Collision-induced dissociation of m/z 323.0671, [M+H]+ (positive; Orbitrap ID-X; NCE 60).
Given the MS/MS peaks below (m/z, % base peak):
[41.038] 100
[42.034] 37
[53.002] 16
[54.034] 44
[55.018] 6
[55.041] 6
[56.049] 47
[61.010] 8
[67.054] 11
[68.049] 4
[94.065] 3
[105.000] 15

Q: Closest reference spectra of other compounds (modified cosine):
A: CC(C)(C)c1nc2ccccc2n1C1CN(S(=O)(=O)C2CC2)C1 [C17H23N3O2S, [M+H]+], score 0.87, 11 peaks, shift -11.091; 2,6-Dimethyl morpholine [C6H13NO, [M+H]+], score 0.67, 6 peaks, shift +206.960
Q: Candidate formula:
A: C12H13F3N2O3S
Q: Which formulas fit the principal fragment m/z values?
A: 105.000 C3H5O2S+, 61.010 C2H5S+, 56.049 C3H6N+, 55.018 C3H3O+, 54.034 C3H4N+, 53.002 C3HO+, 42.034 C2H4N+, 41.038 C3H5+
Q: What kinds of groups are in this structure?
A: sulfonamide, pyridine, trifluoromethyl
Q: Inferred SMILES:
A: C1C(Oc2ccnc(C(F)(F)F)c2)CN1S(=O)(=O)C1CC1
